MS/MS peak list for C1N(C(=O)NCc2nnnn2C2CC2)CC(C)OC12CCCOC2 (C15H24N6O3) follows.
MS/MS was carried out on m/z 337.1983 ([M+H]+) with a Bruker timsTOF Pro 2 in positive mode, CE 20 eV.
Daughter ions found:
+++ (over 30%): 166.073 [C6H8N5O+] / 172.134 [C9H18NO2+] / 198.113 [C10H16NO3+] / 337.199 [C15H25N6O3+]
++ (5 to 30%): 88.076 [C4H10NO+] / 97.066 [C6H9O+] / 115.076 [C6H11O2+] / 140.094 [C5H10N5+] / 170.119 [C9H16NO2+] / 197.129 [C10H17N2O2+] / 227.140 [C11H19N2O3+]
+ (up to 5%): 154.123 [C9H16NO+] / 171.150 [C9H19N2O+]
